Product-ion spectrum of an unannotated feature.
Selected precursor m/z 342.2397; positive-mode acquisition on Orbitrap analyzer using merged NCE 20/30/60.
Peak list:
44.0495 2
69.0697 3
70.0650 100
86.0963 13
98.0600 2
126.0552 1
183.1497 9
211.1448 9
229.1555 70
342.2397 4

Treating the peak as [M+H]+ leaves a neutral of 342.2397 - 1.0073 = 341.2324 Da.
7 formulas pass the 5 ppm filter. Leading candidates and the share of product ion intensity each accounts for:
C10H31N9O2S +0.8 ppm, 94%
C17H31N3O4 +2.8 ppm, 100%
C15H33F2N3OS +3.5 ppm, 90%
Formula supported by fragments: C17H31N3O4, +2.8 ppm, RDBE 4.
Annotated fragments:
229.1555 C11H21N2O3+, loss of C6H11NO
211.1448 C11H19N2O2+, loss of C6H13NO2
183.1497 C10H19N2O+, loss of C7H13NO3
86.0963 C5H12N+, loss of C12H20N2O4; leucine/isoleucine immonium
70.0650 C4H8N+, loss of C13H24N2O4; pyrrolinium (proline/pyrrolidine immonium)
69.0697 C5H9+, loss of C12H23N3O4
Portions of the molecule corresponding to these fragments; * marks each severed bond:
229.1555 *N1CCCC1C(=O)NC(C(=O)O)C(C)CC
211.1448 *C(=O)C1CCCN1C(=O)C(N)C(C)CC
183.1497 *C1CCCN1C(=O)C(N)C(C)CC
86.0963 *C(N)C(C)CC
Identified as diprotin A (C17H31N3O4); SMILES: CCC(C)C(N)C(=O)N1CCCC1C(=O)NC(C(=O)O)C(C)CC
The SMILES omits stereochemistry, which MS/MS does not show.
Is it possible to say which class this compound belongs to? Amino acids, peptides, and analogues
Taxonomic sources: Bacillus cereus
